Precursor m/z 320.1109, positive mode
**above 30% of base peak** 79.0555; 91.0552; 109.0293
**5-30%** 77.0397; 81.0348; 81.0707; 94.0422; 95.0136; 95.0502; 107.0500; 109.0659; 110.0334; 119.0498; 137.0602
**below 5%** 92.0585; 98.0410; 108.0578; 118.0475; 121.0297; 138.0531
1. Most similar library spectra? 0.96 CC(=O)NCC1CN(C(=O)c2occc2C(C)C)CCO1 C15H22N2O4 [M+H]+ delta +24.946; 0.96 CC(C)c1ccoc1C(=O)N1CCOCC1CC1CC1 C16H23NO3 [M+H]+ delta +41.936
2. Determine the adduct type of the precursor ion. [M+H]+
3. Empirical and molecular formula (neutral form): C14H16F3NO4
4. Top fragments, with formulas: 137.0602 C8H9O2+, 81.0707 C6H9+
5. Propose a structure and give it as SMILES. CC(C)c1ccoc1C(=O)N1CCC(C(=O)O)(C(F)(F)F)C1
6. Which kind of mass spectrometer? Bruker timsTOF Pro 2
7. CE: 60 eV
8. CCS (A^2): 165.9
